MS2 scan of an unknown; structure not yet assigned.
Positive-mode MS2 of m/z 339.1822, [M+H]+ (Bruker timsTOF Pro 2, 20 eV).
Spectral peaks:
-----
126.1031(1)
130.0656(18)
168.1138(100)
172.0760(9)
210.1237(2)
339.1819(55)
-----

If [M+H]+ is correct, the neutral compound is 339.1822 - 1.0073 = 338.1749 Da.
Taking C19H22N4O2 from the 39 candidates at 10 ppm (+1.9 ppm error, RDBE 11).
Here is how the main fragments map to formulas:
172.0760 C11H10NO+, loss of C8H13N3O
168.1138 C8H14N3O+, loss of C11H9NO
130.0656 C9H8N+, loss of C10H15N3O2; indolylmethyl (quinolinium)
Observed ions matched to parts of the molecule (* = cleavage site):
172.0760 *C(=O)CCc1c[nH]c2ccccc12
168.1138 *N1CCCC(c2noc(C)n2)C1
130.0656 *Cc1c[nH]c2ccccc12
Identified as 3-(1H-indol-3-yl)-1-[3-(5-methyl-1,2,4-oxadiazol-3-yl)piperidin-1-yl]propan-1-one (C19H22N4O2); SMILES: C1C(c2noc(C)n2)CCCN1C(=O)CCc1c[nH]c2ccccc12
